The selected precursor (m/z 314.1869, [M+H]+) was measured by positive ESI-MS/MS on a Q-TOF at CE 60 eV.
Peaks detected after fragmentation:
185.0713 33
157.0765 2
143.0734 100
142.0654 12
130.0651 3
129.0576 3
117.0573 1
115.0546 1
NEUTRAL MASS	313.1790
PRECURSOR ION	C18H24N3O2+
FRAGMENTS	185.0713 C11H9N2O+, 143.0734 C10H9N+, 142.0654 C10H8N+, 129.0576 C9H7N+
FORMULA	C18H23N3O2
RDBE	9
GROUPS	urea; benzene ring; pyridine; morpholine
SMILES	C(=O)(NCc1ccc2ncccc2c1)N1CCOC(CCC)C1
